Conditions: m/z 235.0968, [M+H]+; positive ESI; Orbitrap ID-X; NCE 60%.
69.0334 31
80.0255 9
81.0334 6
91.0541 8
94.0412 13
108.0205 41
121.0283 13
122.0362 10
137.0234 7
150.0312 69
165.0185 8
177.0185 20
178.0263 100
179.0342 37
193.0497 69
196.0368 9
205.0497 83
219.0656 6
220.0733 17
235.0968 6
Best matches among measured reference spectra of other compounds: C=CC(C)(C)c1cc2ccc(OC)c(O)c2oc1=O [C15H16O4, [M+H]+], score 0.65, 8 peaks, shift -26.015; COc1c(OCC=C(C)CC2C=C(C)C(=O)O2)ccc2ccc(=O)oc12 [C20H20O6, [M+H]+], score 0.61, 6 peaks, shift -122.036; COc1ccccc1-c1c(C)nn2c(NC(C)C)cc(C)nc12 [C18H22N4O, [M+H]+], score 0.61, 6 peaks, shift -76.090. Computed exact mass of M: 234.0892. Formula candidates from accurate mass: C13H14O4 (+1.3 ppm), C10H15FO5 (-3.5 ppm), C14H10N4 (-4.4 ppm); 6 CHNOPSFCl formulas within 5 ppm. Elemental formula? C13H14O4. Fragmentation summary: 205.0497 C11H9O4+; 193.0497 C10H9O4+; 178.0263 C9H6O4+; 150.0312 C8H6O3+; 108.0205 C6H4O2+. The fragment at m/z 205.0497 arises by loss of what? C2H6. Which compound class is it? Organoheterocyclic compounds > Benzopyrans > 1-benzopyrans. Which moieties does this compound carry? ketone; methoxy; benzene ring. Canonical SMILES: COc1cc2c(c3c1C(=O)CC(C)O3)CCO2. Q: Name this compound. Antibiotic LL-D253gamma.
